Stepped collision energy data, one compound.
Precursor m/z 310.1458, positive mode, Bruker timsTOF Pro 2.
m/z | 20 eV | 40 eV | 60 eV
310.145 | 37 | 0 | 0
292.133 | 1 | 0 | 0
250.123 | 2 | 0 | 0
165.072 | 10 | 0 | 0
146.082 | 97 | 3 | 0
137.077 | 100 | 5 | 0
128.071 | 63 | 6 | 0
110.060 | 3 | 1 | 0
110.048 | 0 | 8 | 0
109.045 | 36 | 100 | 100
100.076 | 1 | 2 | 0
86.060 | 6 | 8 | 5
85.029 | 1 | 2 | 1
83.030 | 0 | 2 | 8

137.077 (C9H10F+) rules the low-energy spectrum, and 109.045 (C7H6F+) rules the high-energy one.
Which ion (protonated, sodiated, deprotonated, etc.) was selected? [M+H]+. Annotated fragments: 165.072 C10H10FO+; 146.082 C6H12NO3+; 137.077 C9H10F+; 128.071 C6H10NO2+; 109.045 C7H6F+. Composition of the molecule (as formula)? C16H20FNO4. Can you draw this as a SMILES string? CC(Cc1cccc(F)c1)C(=O)N1CCOC(CC(=O)O)C1.
